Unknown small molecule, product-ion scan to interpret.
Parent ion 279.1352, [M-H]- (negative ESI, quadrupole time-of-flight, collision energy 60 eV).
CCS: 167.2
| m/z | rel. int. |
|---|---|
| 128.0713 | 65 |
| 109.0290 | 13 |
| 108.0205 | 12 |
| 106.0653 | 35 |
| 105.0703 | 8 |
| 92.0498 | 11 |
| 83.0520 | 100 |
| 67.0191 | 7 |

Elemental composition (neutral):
C14H20N2O4
Functional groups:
carboxylic acid, amide
Candidate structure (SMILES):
Cc1noc(C)c1C(C)C(=O)NC(C)(C(=O)O)C1CC1
